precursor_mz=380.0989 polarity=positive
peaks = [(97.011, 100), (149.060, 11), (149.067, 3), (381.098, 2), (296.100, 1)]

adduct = [M+H]+
candidate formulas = C18H21NO4S2 (+1.1 ppm), C11H10F5N9O (-3.2 ppm), C11H18FN7O3S2 (+5.2 ppm), C16H20F3NO2S2 (+7.6 ppm), C13H25ClF2NO3PS (-8.7 ppm); 138 CHNOPSFCl formulas within 10 ppm
formula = C18H21NO4S2
precursor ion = C18H22NO4S2+
fragments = 149.060 C9H9O2+; 97.011 C5H5S+
name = N-(1,1-dioxo-1lambda6-thiolan-3-yl)-3-ethoxy-N-[(thiophen-2-yl)methyl]benzamide
smiles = CCOc1cccc(C(=O)N(Cc2cccs2)C2CCS(=O)(=O)C2)c1
instrument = Bruker timsTOF Pro 2
collision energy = 20 eV
ccs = 187.3
